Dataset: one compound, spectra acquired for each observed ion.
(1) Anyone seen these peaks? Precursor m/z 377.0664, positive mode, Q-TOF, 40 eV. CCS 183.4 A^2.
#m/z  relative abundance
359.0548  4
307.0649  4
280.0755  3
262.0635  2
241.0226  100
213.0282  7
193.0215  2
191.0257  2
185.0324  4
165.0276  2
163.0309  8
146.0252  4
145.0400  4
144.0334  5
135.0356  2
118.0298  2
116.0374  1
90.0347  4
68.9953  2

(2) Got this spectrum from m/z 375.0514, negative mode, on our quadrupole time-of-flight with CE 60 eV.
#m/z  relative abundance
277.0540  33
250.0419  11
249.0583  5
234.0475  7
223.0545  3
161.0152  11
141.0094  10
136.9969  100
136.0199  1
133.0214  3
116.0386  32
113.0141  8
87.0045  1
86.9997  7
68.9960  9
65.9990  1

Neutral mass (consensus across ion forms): 376.0591 from 377.0664 as [M+H]+; 376.0587 from 375.0514 as [M-H]-
FORMULA: C17H8F4N4O2
FRAGMENTS: from the [M+H]+ precursor, 359.0548 C17H7F4N4O+; 307.0649 C16H8FN4O2+; 241.0226 C10H4F3N2O2+; 185.0324 C8H4F3N2+; 145.0400 C8H5N2O+
SMILES: N#Cc1c(F)cccc1NC(=O)c1ccc(-c2noc(C(F)(F)F)n2)cc1
